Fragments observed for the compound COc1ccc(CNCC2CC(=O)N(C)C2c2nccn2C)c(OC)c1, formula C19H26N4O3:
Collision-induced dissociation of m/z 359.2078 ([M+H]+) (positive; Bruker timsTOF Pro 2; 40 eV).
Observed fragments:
151.076 100 C9H11O2+
121.066 45 C8H9O+
91.055 6 C7H7+
Collision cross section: 188.9
